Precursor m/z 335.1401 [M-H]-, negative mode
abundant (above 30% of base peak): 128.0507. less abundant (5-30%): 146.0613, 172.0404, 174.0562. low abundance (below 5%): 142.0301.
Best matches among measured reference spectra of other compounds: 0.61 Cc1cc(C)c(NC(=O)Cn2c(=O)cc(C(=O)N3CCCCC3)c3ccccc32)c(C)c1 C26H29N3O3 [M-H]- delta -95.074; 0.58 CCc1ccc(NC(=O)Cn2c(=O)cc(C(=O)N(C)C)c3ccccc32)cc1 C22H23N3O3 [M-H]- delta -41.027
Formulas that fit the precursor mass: C20H20N2O3 (0.0 ppm), C11H22FN6O3P (-0.4 ppm), C12H22ClFN6O2 (-0.9 ppm), C17H21FN2O4 (-3.4 ppm), C17H27ClF2S (-4.8 ppm); 27 CHNOPSFCl formulas within 5 ppm
Composition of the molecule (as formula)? C20H20N2O3
What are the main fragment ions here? 174.0562 C10H8NO2-, 172.0404 C10H6NO2-, 146.0613 C9H8NO-, 142.0301 C9H4NO-, 128.0507 C9H6N-
Groups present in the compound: ester; amide; methoxy; benzene ring; indole
Any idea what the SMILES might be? COC(=O)c1cn(CC(=O)Nc2cccc(C)c2C)c2ccccc12
Instrument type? Orbitrap ID-X
Collision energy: 60% (normalized)
